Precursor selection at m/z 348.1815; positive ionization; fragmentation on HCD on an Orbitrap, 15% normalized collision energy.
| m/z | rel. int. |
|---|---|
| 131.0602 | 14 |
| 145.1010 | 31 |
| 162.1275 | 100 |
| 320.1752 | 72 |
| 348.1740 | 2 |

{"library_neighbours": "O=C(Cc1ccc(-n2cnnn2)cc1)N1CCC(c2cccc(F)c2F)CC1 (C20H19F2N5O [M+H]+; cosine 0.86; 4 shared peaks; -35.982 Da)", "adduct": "[M+H]+", "candidate_formulas": "C20H21N5O (-1.1 ppm), C15H21F4N5 (+2.6 ppm), C17H27F2NO2S (+3.4 ppm); 19 CHNOPSFCl formulas within 5 ppm", "formula": "C20H21N5O", "fragments": "162.1275 C11H16N+; 145.1010 C11H13+", "smiles": "CCC1c2ccccc2CCN1C(=O)Cc1ccc(-n2cnnn2)cc1"}
